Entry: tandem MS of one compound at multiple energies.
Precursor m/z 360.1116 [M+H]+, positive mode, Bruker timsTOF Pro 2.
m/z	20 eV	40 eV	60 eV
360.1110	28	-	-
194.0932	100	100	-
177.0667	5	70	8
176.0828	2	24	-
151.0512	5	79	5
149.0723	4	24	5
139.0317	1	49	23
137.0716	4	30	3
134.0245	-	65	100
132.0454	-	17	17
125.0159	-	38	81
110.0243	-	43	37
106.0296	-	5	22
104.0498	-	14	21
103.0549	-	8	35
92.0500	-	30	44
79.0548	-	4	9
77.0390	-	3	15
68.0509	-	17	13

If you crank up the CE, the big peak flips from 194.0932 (C9H12N3O2+) to 134.0245 (C7H4NO2+).
Question: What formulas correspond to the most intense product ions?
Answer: 194.0932 C9H12N3O2+, 177.0667 C9H9N2O2+, 139.0317 C8H8Cl+, 137.0716 C7H9N2O+, 134.0245 C7H4NO2+, 132.0454 C8H6NO+, 125.0159 C7H6Cl+, 110.0243 C5H4NO2+
Question: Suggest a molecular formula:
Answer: C18H18ClN3O3
Question: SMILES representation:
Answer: NC(=O)c1ncoc1C1C2CC1N(C(=O)CCc1ccc(Cl)cc1)C2
